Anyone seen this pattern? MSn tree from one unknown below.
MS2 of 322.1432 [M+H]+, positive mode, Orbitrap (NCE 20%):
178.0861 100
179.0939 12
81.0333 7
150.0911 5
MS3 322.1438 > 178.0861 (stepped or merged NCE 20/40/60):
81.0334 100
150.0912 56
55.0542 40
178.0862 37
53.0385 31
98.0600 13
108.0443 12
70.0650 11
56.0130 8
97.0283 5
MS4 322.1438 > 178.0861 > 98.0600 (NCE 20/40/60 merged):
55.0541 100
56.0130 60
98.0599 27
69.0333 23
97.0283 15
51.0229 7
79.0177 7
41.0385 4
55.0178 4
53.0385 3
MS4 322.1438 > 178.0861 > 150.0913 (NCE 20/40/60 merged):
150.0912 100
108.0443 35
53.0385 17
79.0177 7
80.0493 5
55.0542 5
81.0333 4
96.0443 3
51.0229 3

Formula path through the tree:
C20H20NO3+ -(C10H8O)-> C10H12NO2+ -(C5H4O)-> C5H8NO+
C20H20NO3+ -(C10H8O)-> C10H12NO2+ -(CO)-> C9H12NO+
1. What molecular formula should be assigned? C20H19NO3
2. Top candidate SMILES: O=C(c1ccc(COc2cccc3ccccc23)o1)N1CCCC1
